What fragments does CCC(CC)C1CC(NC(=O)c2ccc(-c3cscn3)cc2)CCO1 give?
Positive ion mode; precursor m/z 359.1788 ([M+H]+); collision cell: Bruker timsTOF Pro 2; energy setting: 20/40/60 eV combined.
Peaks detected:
81.0704 = 6, 89.0391 = 4, 95.0860 = 11, 116.0499 = 4, 133.0109 = 8, 135.0264 = 2, 137.1328 = 6, 160.0217 = 45, 162.0373 = 11, 188.0171 = 100, 205.0434 = 40, 359.1791 = 23
